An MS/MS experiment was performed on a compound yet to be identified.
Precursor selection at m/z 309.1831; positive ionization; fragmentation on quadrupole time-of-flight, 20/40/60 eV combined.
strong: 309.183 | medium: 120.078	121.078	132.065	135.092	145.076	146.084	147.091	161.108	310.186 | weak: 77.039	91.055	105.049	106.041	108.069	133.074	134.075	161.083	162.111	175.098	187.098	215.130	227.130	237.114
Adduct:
[M+H]+
Chemical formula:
C17H20N6
Report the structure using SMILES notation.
CCc1nc(C#N)cc(N2CCCC(c3ccnc(C)n3)C2)n1
Can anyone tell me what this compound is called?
2-ethyl-6-[3-(2-methylpyrimidin-4-yl)piperidin-1-yl]pyrimidine-4-carbonitrile
